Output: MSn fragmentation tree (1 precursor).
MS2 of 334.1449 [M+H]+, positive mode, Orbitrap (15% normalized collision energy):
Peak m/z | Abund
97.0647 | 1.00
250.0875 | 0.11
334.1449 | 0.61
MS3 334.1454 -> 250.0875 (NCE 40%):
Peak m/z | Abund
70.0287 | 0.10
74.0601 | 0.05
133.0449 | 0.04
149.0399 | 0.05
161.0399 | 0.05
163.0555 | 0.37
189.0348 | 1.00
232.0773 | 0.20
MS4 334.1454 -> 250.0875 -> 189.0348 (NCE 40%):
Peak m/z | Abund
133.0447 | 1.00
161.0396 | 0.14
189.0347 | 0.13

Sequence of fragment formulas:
C18H21FNO4+ -(C5H8O)-> C13H13FNO3+ -(C2H7NO)-> C11H6FO2+
Q: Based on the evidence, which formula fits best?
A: C18H20FNO4
Q: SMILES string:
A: O=C(Cc1coc2cc(F)ccc12)N1CCOC2(CCCOC2)C1
